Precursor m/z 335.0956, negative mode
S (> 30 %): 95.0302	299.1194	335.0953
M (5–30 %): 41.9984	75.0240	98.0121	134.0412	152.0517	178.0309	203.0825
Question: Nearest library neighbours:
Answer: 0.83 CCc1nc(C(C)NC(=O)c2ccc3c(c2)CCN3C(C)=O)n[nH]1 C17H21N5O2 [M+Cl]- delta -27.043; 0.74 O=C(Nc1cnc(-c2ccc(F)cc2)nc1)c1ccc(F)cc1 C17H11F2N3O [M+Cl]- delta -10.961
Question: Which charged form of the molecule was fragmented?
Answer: [M+Cl]-
Question: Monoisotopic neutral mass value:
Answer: 300.1274
Question: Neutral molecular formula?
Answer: C17H17FN2O2
Question: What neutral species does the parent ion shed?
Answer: ClH (hydrogen chloride) to 299.1194
Question: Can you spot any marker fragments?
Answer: 41.9984 = cyanate
Question: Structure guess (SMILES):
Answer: CC(NC(=O)CNC(=O)c1cccc(F)c1)c1ccccc1
Question: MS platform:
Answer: Orbitrap ID-X, MSn scans merged into one pseudo-MS2
Question: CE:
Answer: merged NCE 15/20/40/60
